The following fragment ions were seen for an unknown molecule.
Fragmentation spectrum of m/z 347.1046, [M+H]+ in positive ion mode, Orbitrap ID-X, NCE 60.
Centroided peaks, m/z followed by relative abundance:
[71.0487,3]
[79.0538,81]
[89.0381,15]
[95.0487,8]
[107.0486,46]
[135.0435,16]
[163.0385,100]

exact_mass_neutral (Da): 346.0987. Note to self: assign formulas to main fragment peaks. 163.0385 C9H7O3+; 135.0435 C8H7O2+; 107.0486 C7H7O+; 89.0381 C7H5+; 79.0538 C6H7+. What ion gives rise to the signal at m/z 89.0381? C7H5+. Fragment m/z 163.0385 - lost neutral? C8H12N2OS. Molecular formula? C17H18N2O4S. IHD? 10. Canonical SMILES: O=C(O)Cc1cccc(C(=O)Nc2ncc(CC3CCCO3)s2)c1.
